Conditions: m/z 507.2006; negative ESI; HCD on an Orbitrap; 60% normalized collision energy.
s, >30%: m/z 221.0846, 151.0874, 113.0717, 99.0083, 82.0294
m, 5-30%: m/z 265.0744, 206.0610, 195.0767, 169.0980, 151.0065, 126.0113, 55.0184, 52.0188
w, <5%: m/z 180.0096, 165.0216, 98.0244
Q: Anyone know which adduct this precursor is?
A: [M-H]-
Q: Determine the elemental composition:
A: C24H33ClN4O6
Q: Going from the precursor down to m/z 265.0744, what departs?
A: C11H18N2O4
Q: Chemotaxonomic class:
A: Amino acids, peptides, and analogues
Q: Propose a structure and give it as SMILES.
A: CCOC1OC(=O)CC1NC(=O)C1CCCN1C(=O)C(NC(=O)c1ccc(N)c(Cl)c1)C(C)(C)C
Q: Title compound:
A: Belnacasan
